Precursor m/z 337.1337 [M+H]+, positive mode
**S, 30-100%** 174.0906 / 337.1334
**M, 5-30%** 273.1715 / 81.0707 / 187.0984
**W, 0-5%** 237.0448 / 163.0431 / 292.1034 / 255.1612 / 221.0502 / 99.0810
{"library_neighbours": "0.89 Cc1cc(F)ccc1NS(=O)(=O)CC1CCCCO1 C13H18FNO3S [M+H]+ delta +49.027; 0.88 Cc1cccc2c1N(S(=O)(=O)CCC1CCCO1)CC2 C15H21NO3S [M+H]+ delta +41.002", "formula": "C15H20N4O3S", "fragments": "237.0448 C9H9N4O2S+; 81.0707 C6H9+", "smiles": "Cn1cnc(-c2cccc(NS(=O)(=O)CC3CCCCO3)c2)n1", "instrument": "Bruker timsTOF Pro 2", "collision_energy": "20 eV", "ccs": "185.0"}
